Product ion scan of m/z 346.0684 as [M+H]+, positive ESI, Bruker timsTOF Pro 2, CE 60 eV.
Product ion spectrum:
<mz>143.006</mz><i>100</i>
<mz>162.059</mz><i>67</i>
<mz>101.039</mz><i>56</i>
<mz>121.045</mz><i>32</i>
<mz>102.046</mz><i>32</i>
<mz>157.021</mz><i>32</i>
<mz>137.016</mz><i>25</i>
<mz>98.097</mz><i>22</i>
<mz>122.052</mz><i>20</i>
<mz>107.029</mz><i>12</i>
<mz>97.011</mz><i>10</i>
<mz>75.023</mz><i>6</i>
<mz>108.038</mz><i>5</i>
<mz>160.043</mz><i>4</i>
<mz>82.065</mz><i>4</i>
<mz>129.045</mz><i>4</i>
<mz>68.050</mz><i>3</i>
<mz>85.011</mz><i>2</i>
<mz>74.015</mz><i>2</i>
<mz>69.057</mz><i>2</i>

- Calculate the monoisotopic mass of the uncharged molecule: 345.0602
- Precursor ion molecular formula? C15H18ClFNO3S+
- Which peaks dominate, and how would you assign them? 162.059 C6H12NO2S+, 143.006 C7H5ClF+, 101.039 C8H5+
- Can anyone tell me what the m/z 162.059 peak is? C6H12NO2S+
- The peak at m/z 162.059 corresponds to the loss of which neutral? C9H6ClFO
- What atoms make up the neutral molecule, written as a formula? C15H17ClFNO3S
- RDBE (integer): 7
- What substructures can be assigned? amide, benzene ring, pyrrolidine, aryl fluoride, aryl chloride
- SMILES: O=C(CCc1ccc(Cl)c(F)c1)N1CC2CS(=O)(=O)CC2C1
- Compound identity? (3aR,6aS)-5-[3-(4-chloro-3-fluorophenyl)propanoyl]-hexahydro-1H-2lambda6-thieno[3,4-c]pyrrole-2,2-dione
